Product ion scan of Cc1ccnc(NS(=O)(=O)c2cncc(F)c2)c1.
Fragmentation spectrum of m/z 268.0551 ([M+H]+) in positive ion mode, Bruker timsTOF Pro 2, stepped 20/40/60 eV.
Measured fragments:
80.050,0.632 [C5H6N+] / 81.057,0.348 / 108.068,1.000 [C6H8N2+] / 202.078,0.041 / 204.094,0.031 / 268.056,0.695 [C11H11FN3O2S+]
CCS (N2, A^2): 156.2
